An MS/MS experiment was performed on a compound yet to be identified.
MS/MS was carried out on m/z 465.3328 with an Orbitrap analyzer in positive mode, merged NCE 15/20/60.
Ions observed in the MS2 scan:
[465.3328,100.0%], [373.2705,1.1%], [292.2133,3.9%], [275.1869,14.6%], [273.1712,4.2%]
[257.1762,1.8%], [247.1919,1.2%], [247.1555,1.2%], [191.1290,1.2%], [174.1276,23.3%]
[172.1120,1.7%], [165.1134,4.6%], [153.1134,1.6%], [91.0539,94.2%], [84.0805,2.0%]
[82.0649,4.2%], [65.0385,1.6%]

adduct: [M+H]+
neutral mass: 464.3264
precursor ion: C27H41N6O+
fragments: 292.2133 C15H26N5O+, 275.1869 C15H23N4O+, 273.1712 C15H21N4O+, 174.1276 C12H16N+, 165.1134 C8H13N4+, 91.0539 C7H7+, 82.0649 C5H8N+
diagnostic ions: 91.0539 = benzyl/tropylium; 84.0805 = tetrahydropyridinium (piperidine type)
formula: C27H40N6O
smiles: CCCNc1cc(N2CCC(CCC(=O)NC3CCN(Cc4ccccc4)CC3)CC2)ncn1
